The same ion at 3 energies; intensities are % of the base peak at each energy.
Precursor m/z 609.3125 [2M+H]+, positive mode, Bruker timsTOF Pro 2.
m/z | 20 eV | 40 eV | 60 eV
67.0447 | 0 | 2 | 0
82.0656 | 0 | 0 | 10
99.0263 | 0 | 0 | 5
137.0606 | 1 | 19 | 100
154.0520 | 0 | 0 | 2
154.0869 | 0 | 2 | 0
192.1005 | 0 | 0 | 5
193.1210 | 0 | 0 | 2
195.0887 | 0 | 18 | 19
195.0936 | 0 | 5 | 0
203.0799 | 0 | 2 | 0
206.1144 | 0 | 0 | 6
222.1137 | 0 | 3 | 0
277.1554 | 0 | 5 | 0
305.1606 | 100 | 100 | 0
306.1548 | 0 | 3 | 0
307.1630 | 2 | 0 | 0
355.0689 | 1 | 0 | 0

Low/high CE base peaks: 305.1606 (C15H21N4O3+) / 137.0606 (C8H9O2+).
FORMULA: C15H20N4O3
SMILES: CCc1oc(C(=O)N2CCC(O)(Cn3ccnn3)C2)cc1C
NAME: 1-(5-ethyl-4-methylfuran-2-carbonyl)-3-[(1H-1,2,3-triazol-1-yl)methyl]pyrrolidin-3-ol
